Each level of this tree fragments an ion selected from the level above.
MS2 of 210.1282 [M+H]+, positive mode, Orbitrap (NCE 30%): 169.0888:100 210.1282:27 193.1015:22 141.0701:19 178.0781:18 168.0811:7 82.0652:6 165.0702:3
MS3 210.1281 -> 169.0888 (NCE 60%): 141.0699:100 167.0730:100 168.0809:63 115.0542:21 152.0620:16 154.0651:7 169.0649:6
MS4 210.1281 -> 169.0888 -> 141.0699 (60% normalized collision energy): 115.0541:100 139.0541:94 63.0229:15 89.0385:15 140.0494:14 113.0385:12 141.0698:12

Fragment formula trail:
C15H16N+ -(C3H5)-> C12H11N+ -(CH2N)-> C11H9+
Formula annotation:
C15H15N
Name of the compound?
Centanafadine
Propose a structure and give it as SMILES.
c1ccc2cc(C34CNCC3C4)ccc2c1
